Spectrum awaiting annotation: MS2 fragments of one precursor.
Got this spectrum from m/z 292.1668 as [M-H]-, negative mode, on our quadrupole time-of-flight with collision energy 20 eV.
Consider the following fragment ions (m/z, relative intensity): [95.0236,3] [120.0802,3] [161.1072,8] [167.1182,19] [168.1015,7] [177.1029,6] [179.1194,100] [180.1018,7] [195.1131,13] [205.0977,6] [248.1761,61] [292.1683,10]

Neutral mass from [M-H]-: 292.1668 + 1.0073 = 293.1741 Da.
Only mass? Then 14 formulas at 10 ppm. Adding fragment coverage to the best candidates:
C15H23N3O3 +0.5 ppm, 97%
C9H24N7O2P +4.0 ppm, 99%
C13H28NO4P -5.2 ppm, 83%
C8H20FN9O2 +5.7 ppm, 100%
Equal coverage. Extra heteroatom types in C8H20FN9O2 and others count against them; C15H23N3O3 stands (+0.5 ppm, RDBE 6).
With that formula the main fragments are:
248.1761 C14H22N3O-, loss of carbon dioxide (CO2)
205.0977 C11H13N2O2-, loss of C4H9NO
180.1018 C10H14NO2-, loss of C5H8N2O
179.1194 C10H15N2O-, loss of C5H7NO2
177.1029 C10H13N2O-, loss of C5H9NO2
168.1015 C9H14NO2-, loss of C6H8N2O
120.0802 C8H10N-, loss of C7H12N2O3
95.0236 C4H3N2O-, loss of C11H19NO2
Proposed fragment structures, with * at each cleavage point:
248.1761 *C1CC2CCCCC2N1Cc1nc(CCC)no1
180.1018 *CN1C(C(=O)O)CC2CCCCC21
168.1015 *N1C(C(=O)O)CC2CCCCC21
120.0802 *C1CC2CCCCC2N1*
The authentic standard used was 1-[(3-propyl-1,2,4-oxadiazol-5-yl)methyl]-octahydro-1H-indole-2-carboxylic acid, C15H23N3O3, SMILES CCCc1noc(CN2C(C(=O)O)CC3CCCCC32)n1.
